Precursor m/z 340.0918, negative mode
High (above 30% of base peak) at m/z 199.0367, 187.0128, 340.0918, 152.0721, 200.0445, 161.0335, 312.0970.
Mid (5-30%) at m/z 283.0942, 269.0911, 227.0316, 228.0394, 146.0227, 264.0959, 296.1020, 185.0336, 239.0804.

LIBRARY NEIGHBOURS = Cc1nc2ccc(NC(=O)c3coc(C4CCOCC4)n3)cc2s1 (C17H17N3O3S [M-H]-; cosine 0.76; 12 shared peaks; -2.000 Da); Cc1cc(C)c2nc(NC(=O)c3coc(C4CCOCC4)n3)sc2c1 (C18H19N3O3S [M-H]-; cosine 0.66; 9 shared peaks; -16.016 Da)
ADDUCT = [M-H]-
FORMULA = C15H14F3N3O3
SMILES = O=C(Nc1ccc(C(F)(F)F)nc1)c1coc(C2CCOCC2)n1
INSTRUMENT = Orbitrap ID-X
COLLISION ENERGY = 45% (normalized)
